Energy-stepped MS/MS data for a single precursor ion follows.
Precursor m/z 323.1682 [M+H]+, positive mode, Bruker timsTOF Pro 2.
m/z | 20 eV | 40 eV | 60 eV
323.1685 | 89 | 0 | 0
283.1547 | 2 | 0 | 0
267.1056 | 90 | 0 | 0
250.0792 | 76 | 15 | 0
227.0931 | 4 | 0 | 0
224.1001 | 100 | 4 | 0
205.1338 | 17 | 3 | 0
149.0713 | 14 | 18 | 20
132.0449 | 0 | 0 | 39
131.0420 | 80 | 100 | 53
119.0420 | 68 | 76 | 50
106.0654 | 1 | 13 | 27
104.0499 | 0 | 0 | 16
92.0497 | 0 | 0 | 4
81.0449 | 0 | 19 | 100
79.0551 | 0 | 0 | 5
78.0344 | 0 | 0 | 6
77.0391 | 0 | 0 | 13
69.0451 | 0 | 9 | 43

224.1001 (C11H12F2N3+) dominates at low energy and 81.0449 (C4H5N2+) at high energy.
FRAGMENTS	267.1056 C12H13F2N4O+; 250.0792 C12H10F2N3O+; 224.1001 C11H12F2N3+; 205.1338 C12H17N2O+; 149.0713 C8H9N2O+; 132.0449 C8H6NO+; 131.0420 C5H5F2N2+; 119.0420 C4H5F2N2+
FORMULA	C16H20F2N4O
SMILES	CC(C)(C)NC(=O)c1ccc(NCc2nccn2C(F)F)cc1
